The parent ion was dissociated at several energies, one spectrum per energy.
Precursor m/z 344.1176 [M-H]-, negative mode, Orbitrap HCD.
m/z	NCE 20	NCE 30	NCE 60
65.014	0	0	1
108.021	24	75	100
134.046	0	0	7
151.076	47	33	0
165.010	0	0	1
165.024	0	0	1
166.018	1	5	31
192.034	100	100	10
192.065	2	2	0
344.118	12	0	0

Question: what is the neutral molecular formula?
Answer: C16H19N5O2S
Question: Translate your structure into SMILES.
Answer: CCCOc1ccc(OCCSc2nc3ncnc(N)c3[nH]2)cc1
